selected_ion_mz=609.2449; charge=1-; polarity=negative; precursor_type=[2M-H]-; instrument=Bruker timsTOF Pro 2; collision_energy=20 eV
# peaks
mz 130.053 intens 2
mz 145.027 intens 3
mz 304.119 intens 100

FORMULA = C16H19NO5
FRAGMENTS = 304.119 C16H18NO5-
GROUPS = carboxylic acid; amide; benzene ring; morpholine
SMILES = O=C(O)C1COCCN1C(=O)Cc1ccc2c(c1)CCCO2
